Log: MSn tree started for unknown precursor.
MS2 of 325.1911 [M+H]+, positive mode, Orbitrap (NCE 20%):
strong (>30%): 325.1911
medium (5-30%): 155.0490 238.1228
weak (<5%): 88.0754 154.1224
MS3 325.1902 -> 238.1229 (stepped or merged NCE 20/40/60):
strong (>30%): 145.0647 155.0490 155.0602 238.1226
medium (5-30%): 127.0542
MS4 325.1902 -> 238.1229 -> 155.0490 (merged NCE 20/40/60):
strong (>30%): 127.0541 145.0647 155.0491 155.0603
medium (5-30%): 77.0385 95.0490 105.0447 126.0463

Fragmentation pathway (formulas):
C20H25N2O2+ -(C4H9NO)-> C16H16NO+ -(C5H9N)-> C11H7O+
What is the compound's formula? C20H24N2O2. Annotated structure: O=C(NCC1(N2CCOCC2)CCC1)c1cccc2ccccc12.
